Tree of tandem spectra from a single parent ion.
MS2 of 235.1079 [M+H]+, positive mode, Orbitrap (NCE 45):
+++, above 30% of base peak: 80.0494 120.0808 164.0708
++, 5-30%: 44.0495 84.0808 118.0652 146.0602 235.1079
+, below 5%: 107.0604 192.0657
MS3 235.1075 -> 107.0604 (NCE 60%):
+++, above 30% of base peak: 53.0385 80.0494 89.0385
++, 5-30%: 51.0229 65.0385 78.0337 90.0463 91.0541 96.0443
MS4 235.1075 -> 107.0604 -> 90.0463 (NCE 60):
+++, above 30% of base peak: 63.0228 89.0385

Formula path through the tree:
C12H15N2O3+ -(C6H8O3)-> C6H7N2+
Which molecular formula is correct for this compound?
C12H14N2O3
Connectivity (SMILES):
CCN1C(=O)CC(C(=O)O)C1c1cccnc1
